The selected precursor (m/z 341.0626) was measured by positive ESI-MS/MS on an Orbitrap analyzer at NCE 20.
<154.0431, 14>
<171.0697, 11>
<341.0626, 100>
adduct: [M+H]+
neutral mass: 340.0561
formula: C14H14ClFN4OS
smiles: Cc1nnc(N2CC(NC(=O)Cc3c(F)cccc3Cl)C2)s1
